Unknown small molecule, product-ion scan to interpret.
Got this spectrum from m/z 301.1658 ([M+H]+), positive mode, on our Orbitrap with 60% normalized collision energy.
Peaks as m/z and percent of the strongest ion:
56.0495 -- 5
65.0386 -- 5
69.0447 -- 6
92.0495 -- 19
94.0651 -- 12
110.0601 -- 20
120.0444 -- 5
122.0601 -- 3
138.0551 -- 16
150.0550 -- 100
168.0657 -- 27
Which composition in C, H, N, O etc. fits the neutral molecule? C16H20N4O2
Which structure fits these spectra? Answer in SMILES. COc1nc(C)ccc1C(=O)N1CCC(n2ccnc2)CC1
